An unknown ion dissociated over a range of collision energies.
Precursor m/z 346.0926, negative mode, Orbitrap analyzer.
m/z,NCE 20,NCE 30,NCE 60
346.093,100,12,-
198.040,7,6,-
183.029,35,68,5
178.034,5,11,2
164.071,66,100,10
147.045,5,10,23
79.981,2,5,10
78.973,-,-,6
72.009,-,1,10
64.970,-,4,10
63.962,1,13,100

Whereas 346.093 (C15H18F2NO4S-) is the most intense fragment under gentle conditions, 63.962 (O2S-) prevails under harsh ones.
{"adduct": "[M-H]-", "fragments": "183.029 C6H9F2O2S-; 178.034 C6H9FNO2S-; 164.071 C9H10NO2-; 147.045 C9H7O2-; 79.981 H2NO2S-; 72.009 C2H2NO2-; 64.970 HO2S-; 63.962 O2S-", "formula": "C15H19F2NO4S", "smiles": "O=C(O)C(Cc1ccccc1)NS(=O)(=O)CC1CCCC1(F)F"}
